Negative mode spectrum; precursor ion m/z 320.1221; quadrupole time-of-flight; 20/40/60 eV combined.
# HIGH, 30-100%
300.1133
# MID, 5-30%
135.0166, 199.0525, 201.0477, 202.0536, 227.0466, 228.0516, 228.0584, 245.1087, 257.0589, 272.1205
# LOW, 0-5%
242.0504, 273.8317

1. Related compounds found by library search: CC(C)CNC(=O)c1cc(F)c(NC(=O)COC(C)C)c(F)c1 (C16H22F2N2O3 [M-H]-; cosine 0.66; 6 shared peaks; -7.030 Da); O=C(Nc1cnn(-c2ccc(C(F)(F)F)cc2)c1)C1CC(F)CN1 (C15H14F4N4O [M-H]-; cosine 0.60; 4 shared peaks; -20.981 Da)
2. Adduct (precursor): [M-H]-
3. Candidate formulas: C16H17F2N3O2 (+1.5 ppm), C9H20N7O4P (-6.4 ppm), C14H16F5N3 (+9.1 ppm); 43 CHNOPSFCl formulas within 10 ppm
4. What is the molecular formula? C16H17F2N3O2
5. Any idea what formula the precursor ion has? C16H16F2N3O2-
6. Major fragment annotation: 272.1205 C15H15FN3O-; 228.0584 C12H7FN3O-; 228.0516 C13H6F2N2-
7. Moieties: amide; primary amine; benzene ring; pyridine; aryl fluoride
8. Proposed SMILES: c1c(NC(=O)C(N)c2ccc(F)cc2F)cncc1OCCC
